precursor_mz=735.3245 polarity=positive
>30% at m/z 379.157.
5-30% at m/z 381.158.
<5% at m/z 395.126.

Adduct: [2M+Na]+
Formula: C19H24N4OS
Precursor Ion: C38H48N8NaO2S2+
Fragments: 379.157 C19H24N4NaOS+
Instrument: Bruker timsTOF Pro 2
Collision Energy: 20 eV
Ccs: 267.2
